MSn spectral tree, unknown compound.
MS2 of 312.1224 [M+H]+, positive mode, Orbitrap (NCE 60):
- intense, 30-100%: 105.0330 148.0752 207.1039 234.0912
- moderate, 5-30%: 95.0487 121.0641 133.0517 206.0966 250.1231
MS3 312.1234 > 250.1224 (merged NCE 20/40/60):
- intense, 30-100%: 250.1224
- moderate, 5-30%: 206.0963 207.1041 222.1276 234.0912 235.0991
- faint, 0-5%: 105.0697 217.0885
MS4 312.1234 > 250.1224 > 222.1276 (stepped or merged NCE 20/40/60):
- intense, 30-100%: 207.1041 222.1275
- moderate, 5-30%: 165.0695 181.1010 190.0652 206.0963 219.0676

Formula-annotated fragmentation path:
C18H18NO4+ -(CH2O3)-> C17H16NO+ -(CO)-> C16H16N+
Formula	C18H17NO4
Smiles	COC(=O)C(O)(c1ccccc1)C1C(=O)N(C)c2ccccc21
